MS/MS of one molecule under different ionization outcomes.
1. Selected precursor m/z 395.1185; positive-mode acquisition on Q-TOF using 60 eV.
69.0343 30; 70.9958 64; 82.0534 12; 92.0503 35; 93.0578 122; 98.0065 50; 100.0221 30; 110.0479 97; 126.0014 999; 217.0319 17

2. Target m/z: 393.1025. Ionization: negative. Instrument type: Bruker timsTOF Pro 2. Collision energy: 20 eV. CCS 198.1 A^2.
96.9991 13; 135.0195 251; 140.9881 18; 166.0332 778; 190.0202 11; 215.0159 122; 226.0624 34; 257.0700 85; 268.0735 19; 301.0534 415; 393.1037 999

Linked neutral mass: 394.1112 from 395.1185 as [M+H]+, 394.1098 from 393.1025 as [M-H]-
Q: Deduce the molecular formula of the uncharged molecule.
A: C20H18N4O3S
Q: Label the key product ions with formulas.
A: from the [M+H]+ precursor, 126.0014 C5H4NOS+; 110.0479 C5H6N2O+; 98.0065 C4H4NS+; 93.0578 C6H7N+; 92.0503 C6H6N+
Q: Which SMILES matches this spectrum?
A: O=C(Nc1ncccc1OCc1ccncc1)c1ccc(NC(=O)C2CC2)s1
